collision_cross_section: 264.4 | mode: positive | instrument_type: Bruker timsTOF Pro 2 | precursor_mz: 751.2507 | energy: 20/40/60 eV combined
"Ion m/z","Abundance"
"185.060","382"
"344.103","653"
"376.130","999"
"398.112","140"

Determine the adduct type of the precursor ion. [2M+H]+. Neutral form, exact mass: 375.1219. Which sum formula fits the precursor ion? C42H35N6O8+. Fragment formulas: 376.130 C21H18N3O4+; 344.103 C20H14N3O3+; 185.060 C12H9O2+. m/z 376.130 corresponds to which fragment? C21H18N3O4+. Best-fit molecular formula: C21H17N3O4. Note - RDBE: 15. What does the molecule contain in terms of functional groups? ester; amide; methoxy; benzene ring; pyrazole. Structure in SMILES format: c1c(NC(=O)c2cc3ccccc3cc2OC)ccc2[nH]nc(C(=O)OC)c12.
